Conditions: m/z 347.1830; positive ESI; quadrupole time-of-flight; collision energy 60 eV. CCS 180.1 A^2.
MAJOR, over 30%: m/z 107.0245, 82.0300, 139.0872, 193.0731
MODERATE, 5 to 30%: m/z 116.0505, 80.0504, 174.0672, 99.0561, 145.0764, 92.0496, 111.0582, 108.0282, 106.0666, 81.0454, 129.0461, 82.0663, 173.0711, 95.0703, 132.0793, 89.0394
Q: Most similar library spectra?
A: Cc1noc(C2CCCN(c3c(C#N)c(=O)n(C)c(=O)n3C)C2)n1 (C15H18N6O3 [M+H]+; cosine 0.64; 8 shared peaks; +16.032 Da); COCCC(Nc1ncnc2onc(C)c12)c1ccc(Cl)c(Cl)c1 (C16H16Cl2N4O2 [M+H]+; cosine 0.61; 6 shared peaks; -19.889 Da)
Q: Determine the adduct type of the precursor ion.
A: [M+H]+
Q: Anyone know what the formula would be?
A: C16H22N6O3
Q: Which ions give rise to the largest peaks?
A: 193.0731 C8H9N4O2+; 139.0872 C7H11N2O+; 107.0245 C5H3N2O+; 82.0300 C4H4NO+; 80.0504 C5H6N+
Q: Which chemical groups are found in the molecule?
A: nitrile; urea; piperidine; pyrimidine
Q: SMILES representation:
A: CN1CCN(C2CCN(c3c(C#N)c(=O)n(C)c(=O)n3C)CC2)C1=O
